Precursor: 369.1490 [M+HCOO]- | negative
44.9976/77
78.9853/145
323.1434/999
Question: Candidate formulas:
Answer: C16H24N2O3S (+0.1 ppm), C24H20O (-1.9 ppm), C11H25ClN6OS (+2.7 ppm), C16H22ClFN4 (-2.8 ppm), C9H18F6N6 (+3.3 ppm); 21 CHNOPSFCl formulas within 5 ppm
Question: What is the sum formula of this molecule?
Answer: C16H24N2O3S
Question: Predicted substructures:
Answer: sulfone; urea; benzene ring; pyrrolidine
Question: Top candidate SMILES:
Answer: CC(C)(C)c1ccc(NC(=O)N2CCC(S(C)(=O)=O)C2)cc1
Question: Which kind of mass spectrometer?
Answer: Orbitrap ID-X
Question: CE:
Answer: NCE 15
